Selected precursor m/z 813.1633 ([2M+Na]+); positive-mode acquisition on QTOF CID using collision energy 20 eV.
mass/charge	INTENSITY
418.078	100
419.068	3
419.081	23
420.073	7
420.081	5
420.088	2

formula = C19H17N5OS2
rdbe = 14
